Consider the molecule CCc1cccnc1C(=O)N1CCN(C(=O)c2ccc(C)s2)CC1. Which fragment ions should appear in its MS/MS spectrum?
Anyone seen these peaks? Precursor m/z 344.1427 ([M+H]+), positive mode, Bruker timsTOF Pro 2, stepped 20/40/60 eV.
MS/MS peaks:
mz,intensity,formula
97.011,5,C5H5S+
106.066,6,C7H8N+
125.006,100,C6H5OS+
246.124,6,C13H16N3O2+
344.143,31,C18H22N3O2S+
